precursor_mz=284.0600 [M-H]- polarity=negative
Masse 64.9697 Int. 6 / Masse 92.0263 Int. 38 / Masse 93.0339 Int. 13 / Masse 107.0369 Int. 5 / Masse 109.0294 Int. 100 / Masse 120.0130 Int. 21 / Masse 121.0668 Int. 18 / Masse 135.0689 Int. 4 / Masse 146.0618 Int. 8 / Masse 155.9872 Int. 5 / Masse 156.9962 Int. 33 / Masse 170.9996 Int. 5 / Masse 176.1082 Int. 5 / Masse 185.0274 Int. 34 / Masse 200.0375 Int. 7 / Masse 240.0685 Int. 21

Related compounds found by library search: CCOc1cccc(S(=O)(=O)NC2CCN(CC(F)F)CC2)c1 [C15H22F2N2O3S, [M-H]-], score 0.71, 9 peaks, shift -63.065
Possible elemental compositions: C12H15NO5S (+0.6 ppm), C13H8FN5O2 (+3.8 ppm), C7H10F3N5O4 (-4.3 ppm), C16H15NS2 (+9.4 ppm); 36 CHNOPSFCl formulas within 10 ppm
State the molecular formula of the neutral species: C12H15NO5S
NEUTRAL_LOSSES: CO2 (carbon dioxide) to 240.0685
Molecular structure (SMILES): O=S(=O)(c1cccc(OCC)c1)N1CC(C(=O)O)C1
Best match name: 1-(3-ethoxybenzenesulfonyl)azetidine-3-carboxylic acid
MS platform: Bruker timsTOF Pro 2
Which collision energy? 40 eV
Collision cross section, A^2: 160.5
